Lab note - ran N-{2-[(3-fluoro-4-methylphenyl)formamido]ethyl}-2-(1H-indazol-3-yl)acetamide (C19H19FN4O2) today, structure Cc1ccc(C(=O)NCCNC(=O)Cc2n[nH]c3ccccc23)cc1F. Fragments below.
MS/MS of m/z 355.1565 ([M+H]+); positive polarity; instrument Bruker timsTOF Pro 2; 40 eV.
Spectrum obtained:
low abundance (≤ 5 %):
158.0714 [C9H8N3+], 179.0983 [C10H12FN2+]
less abundant (5–30 %):
109.0451 [C7H6F+], 159.0559, 201.1144, 202.0982
abundant (> 30 %):
131.0609 [C8H7N2+], 137.0403 [C8H6FO+], 180.0825 [C10H11FNO+]
Collision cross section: 185.8
